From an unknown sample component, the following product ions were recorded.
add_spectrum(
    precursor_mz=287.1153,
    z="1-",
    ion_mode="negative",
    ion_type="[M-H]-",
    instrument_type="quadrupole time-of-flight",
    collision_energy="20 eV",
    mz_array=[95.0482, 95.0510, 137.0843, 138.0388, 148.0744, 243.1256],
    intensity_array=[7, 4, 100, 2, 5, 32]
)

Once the [M-H]- adduct is accounted for, M = 287.1153 + 1.0073 = 288.1226 Da.
Accurate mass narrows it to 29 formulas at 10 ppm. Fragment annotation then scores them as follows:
C14H16N4O3 +1.2 ppm, 98%
C11H17FN4O4 -2.8 ppm, 100%
C8H17N8O2P +4.7 ppm, 100%
Result: C14H16N4O3 (+1.2 ppm, RDBE 9). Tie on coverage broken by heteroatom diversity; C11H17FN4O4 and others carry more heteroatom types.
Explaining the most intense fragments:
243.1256 C13H15N4O-, loss of carbon dioxide (CO2)
137.0843 C6H9N4-, loss of C8H6O3
95.0510 C6H7O-, loss of C8H8N4O2
Likely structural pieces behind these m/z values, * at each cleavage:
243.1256 *C1c2ccccc2OCCN1Cc1nc(C)n[nH]1
137.0843 *CCN(*)Cc1nc(C)n[nH]1
95.0510 *Oc1ccccc1*
Matched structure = 4-[(3-methyl-1H-1,2,4-triazol-5-yl)methyl]-2,3,4,5-tetrahydro-1,4-benzoxazepine-5-carboxylic acid, C14H16N4O3, Cc1n[nH]c(CN2CCOc3ccccc3C2C(=O)O)n1
